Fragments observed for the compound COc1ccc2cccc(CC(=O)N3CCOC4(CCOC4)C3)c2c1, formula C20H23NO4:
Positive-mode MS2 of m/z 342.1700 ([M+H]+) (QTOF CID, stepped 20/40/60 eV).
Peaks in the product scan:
+++ 30-100%: 171.081 342.171
++ 5-30%: 83.050 126.092 128.063 144.103 156.058 272.129
